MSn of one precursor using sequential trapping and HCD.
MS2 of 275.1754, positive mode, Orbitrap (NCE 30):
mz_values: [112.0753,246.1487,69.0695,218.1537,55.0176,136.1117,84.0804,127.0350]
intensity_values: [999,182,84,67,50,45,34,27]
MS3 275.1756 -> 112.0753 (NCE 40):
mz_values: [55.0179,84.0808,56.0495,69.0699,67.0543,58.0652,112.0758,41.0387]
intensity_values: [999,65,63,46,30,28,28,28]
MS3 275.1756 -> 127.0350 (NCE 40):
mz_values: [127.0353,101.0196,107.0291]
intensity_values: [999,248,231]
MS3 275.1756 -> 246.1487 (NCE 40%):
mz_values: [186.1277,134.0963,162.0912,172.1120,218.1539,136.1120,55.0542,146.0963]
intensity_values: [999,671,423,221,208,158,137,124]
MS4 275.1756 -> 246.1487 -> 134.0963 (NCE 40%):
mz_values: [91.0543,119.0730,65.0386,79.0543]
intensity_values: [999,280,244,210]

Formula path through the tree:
C16H23N2O2+ -(C10H13NO)-> C6H10NO+
C16H23N2O2+ -(CH3N)-> C15H20NO2+ -(C6H8O2)-> C9H12N+
Precursor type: [M+H]+. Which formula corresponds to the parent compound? C16H22N2O2. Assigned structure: CCc1cc(NC(=O)C2(C)CCC(=O)NC2)ccc1C.
